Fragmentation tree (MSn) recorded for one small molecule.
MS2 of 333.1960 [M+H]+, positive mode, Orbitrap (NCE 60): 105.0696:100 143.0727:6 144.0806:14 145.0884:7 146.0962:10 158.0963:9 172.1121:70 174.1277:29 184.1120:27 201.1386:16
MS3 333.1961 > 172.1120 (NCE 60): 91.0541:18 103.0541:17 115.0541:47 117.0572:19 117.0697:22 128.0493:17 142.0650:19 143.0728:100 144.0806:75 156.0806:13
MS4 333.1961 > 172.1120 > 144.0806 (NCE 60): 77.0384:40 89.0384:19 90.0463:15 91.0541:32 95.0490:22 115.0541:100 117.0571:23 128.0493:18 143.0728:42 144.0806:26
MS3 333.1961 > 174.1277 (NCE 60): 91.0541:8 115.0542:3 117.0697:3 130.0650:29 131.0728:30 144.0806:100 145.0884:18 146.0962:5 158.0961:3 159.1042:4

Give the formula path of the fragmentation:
C22H25N2O+ -(C10H11NO)-> C12H14N+ -(C2H4)-> C10H10N+
C22H25N2O+ -(C10H9NO)-> C12H16N+
Formula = C22H24N2O
Smiles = c1ccc(C)c(CC(=O)N2CCc3cn(CC)c4cccc(c34)C2)c1
Name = 1-(1-ETHYL-1,3,4,6-TETRAHYDRO-5H-AZEPINO[5,4,3-CD]INDOL-5-YL)-2-(2-METHYLPHENYL)-1-ETHANONE
